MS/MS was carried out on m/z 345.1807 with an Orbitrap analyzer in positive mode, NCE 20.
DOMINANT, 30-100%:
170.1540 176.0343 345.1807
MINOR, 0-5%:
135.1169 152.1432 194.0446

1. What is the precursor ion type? [M+H]+
2. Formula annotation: C19H24N2O4
3. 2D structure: O=C1COc2cccc(C(=O)N3CCCC(C4CCOCC4)C3)c2N1
